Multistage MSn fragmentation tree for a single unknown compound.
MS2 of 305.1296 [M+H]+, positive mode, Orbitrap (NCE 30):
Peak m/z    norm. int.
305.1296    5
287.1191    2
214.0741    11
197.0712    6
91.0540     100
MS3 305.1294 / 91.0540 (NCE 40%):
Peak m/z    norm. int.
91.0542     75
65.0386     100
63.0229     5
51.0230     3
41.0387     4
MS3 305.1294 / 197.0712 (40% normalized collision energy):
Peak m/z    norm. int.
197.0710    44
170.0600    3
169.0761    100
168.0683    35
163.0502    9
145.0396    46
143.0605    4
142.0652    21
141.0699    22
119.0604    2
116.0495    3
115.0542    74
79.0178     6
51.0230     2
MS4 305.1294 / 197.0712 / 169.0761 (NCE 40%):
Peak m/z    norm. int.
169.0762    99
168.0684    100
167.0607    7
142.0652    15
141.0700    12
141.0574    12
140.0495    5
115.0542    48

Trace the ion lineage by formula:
C19H17N2O2+, minus C12H10N2O2 gives C7H7+
C19H17N2O2+, minus C7H8O gives C12H9N2O+, minus CO gives C11H9N2+
{"formula": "C19H16N2O2", "class": "Indazoles", "name": "yc-1", "smiles": "c1ccccc1Cn1nc(-c2ccc(CO)o2)c2ccccc21"}
